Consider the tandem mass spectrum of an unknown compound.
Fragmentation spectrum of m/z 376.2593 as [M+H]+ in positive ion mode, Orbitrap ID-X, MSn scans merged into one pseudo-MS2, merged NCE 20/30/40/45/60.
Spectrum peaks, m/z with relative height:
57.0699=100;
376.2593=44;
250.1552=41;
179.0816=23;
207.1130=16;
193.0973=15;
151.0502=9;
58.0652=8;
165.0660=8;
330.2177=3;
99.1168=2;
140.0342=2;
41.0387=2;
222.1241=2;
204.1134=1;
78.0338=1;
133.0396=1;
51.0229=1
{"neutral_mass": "375.2522", "precursor_ion": "C21H34N3O3+", "diagnostic_ions": "57.0699 = butyl cation", "formula": "C21H33N3O3", "smiles": "CCOC(=O)c1ccc(N2CCCN(C(=O)C(C)C(CC)CC)CC2)nc1"}
